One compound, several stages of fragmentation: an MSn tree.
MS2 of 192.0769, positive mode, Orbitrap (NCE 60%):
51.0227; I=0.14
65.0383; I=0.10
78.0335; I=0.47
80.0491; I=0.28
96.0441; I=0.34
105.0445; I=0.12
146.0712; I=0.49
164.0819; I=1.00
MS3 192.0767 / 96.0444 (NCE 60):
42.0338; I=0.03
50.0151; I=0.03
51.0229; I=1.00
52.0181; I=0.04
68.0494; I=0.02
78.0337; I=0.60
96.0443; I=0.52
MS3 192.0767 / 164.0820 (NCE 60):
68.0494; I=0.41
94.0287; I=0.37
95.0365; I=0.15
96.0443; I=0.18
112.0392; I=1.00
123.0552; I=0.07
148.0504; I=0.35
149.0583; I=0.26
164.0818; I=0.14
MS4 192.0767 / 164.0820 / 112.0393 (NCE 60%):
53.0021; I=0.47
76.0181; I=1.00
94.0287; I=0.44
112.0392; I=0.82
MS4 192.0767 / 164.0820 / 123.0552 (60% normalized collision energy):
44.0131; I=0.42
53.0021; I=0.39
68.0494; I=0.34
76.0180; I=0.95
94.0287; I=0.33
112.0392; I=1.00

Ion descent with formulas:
C9H10N3O2+, minus CO gives C8H10N3O+, minus C2H3N gives C6H7N2O+
{"adduct": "[M+H]+", "formula": "C9H9N3O2", "smiles": "Cc1nn(C)c2ncc(C(=O)O)cc12", "name": "1,3-dimethyl-1H-pyrazolo[3,4-b]pyridine-5-carboxylic acid"}
